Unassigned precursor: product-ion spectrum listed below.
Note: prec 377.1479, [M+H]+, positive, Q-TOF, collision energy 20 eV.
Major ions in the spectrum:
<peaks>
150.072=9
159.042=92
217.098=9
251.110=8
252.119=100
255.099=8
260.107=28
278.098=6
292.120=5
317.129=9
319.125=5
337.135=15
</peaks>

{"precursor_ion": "C20H20F3N2O2+", "formula": "C20H19F3N2O2", "groups": "amide, benzene ring, trifluoromethyl", "smiles": "CN(Cc1ccccc1C(F)(F)F)C(=O)C(=O)Nc1ccc2c(c1)CCC2"}
